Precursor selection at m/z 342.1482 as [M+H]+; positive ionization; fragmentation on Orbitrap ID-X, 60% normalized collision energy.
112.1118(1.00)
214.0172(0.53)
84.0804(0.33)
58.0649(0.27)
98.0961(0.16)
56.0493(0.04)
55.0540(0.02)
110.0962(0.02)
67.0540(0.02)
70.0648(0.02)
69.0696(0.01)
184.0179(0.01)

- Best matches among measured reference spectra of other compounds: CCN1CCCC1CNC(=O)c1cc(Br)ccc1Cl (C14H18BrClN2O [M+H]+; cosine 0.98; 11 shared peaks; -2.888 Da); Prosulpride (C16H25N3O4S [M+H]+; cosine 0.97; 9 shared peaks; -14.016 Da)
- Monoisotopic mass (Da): 341.1409
- Which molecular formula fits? C15H23N3O4S
- PRECURSOR_FORMULA: C15H24N3O4S+
- Note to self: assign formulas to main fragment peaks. 214.0172 C8H8NO4S+, 112.1118 C7H14N+, 98.0961 C6H12N+, 84.0804 C5H10N+, 58.0649 C3H8N+
- Anyone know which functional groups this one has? amide; methoxy; tertiary amine; sulfonamide; benzene ring; pyrrolidine
- Top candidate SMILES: CCN1CCCC1CNC(=O)c1cc(S(N)(=O)=O)ccc1OC
- Annotated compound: Levosulpiride
